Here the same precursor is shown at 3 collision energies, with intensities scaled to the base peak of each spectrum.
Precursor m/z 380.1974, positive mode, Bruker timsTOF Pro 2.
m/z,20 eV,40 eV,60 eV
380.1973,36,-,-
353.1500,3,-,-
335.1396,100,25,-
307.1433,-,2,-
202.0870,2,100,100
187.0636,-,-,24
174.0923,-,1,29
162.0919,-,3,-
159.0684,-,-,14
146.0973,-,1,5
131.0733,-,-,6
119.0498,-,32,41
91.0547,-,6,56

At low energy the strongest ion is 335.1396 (C20H19N2O3+), but at high energy 202.0870 (C12H12NO2+) outgrows it.
Question: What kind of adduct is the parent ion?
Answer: [M+H]+
Question: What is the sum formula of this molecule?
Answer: C22H25N3O3
Question: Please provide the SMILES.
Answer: CCNC(=O)c1cccc(CNC(=O)c2ccc3c(c2)C(C)(C)C(=O)N3C)c1
